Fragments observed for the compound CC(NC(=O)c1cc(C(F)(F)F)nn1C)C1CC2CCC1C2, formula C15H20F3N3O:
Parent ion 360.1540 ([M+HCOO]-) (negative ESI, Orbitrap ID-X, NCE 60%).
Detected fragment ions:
m/z | int
:-: | :-:
193.0221 | 4.7
149.0325 | 89.0
129.0263 | 7.1
79.0295 | 100.0
68.9952 | 71.0
65.0139 | 5.5
64.0061 | 16.0
54.0344 | 3.4
44.9977 | 58.2
